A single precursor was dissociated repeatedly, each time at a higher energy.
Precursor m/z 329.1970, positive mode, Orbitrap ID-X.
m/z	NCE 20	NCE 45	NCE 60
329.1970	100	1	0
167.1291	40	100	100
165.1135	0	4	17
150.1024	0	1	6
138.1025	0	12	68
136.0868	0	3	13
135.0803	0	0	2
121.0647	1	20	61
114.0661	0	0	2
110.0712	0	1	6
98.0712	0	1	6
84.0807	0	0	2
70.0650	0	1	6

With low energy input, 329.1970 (C18H25N4O2+) is the prominent product ion; with high energy input, 167.1291 (C8H15N4+) is.
1. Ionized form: [M+H]+
2. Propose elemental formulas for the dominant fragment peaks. 167.1291 C8H15N4+; 165.1135 C8H13N4+; 138.1025 C7H12N3+; 136.0868 C7H10N3+; 121.0647 C8H9O+
3. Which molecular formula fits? C18H24N4O2
4. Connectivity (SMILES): C(Cc1ccc(OC)cc1)C(=O)N1CCCC(c2n[nH]c(C)n2)C1
5. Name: 3-(4-METHOXYPHENYL)-1-[3-(5-METHYL-4H-1,2,4-TRIAZOL-3-YL)PIPERIDIN-1-YL]PROPAN-1-ONE
